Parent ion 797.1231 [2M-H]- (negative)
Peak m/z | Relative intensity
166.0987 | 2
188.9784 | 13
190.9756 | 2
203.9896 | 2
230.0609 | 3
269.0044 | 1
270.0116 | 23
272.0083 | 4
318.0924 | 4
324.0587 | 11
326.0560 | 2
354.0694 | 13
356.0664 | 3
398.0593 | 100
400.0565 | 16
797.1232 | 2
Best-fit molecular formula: C16H18ClN3O5S
Fragment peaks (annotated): 188.9784 C7H6ClO2S-
Give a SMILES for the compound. Cc1c(Cl)cc(S(=O)(=O)Nc2ccn(C3CCOCC3)n2)cc1C(=O)O
Which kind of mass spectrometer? Bruker timsTOF Pro 2
Which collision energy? 20/40/60 eV combined
Collision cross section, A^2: 252.7
